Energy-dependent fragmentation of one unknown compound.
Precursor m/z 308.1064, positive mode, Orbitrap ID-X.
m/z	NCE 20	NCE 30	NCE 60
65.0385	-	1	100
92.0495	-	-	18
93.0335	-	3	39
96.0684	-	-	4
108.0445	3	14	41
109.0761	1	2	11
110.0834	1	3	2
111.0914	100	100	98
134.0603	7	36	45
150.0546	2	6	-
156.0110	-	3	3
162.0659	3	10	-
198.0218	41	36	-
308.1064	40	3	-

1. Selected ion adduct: [M+H]+
2. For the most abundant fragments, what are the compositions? 198.0218 C8H8NO3S+, 134.0603 C8H8NO+, 111.0914 C6H11N2+, 109.0761 C6H9N2+, 92.0495 C6H6N+
3. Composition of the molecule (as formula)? C14H17N3O3S
4. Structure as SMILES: CCc1nc(C)cn1S(=O)(=O)c1ccc(NC(C)=O)cc1
